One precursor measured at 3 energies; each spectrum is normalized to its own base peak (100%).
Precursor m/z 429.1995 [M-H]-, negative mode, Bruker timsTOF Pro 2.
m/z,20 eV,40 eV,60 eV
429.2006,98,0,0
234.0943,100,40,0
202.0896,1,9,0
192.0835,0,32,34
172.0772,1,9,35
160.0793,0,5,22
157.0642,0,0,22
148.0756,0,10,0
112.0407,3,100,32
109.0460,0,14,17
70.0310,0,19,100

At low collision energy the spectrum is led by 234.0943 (C13H13FNO2-); at high energy, 70.0310 (C3H4NO-) takes over.
Fragments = 234.0943 C13H13FNO2-, 192.0835 C11H11FNO-, 172.0772 C11H10NO-, 157.0642 C11H9O-, 112.0407 C5H6NO2-, 109.0460 C7H6F-, 70.0310 C3H4NO-
Formula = C27H27FN2O2
Smiles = O=C(NCCc1ccc(F)cc1)C1CCC(=O)N(Cc2ccccc2)C1c1ccccc1
